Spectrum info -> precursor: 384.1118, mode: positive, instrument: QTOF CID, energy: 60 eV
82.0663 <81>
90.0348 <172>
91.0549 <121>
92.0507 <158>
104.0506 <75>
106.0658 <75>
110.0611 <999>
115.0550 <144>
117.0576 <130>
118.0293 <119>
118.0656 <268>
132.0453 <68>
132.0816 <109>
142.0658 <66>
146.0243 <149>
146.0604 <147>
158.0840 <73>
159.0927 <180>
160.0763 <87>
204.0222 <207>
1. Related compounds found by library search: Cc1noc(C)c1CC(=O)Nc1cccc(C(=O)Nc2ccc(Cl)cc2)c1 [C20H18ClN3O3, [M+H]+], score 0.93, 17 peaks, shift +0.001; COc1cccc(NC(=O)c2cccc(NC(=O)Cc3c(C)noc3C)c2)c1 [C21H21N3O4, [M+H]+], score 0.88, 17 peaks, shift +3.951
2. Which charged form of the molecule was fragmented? [M+H]+
3. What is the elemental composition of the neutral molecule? C20H18ClN3O3
4. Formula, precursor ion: C20H19ClN3O3+
5. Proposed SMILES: c1ccc(NC(=O)c2cccc(NC(=O)Cc3c(C)noc3C)c2)cc1Cl
